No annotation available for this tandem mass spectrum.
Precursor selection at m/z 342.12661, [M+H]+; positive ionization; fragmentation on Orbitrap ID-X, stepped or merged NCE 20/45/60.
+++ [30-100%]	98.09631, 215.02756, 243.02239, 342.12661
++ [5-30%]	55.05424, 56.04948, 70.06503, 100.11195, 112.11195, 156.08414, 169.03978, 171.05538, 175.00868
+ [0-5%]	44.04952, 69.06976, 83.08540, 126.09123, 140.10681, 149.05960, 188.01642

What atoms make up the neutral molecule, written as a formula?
C18H19N3O2S
Canonical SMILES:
CC1CCN(C(=O)CSc2ncnc3c2oc2ccccc23)CC1
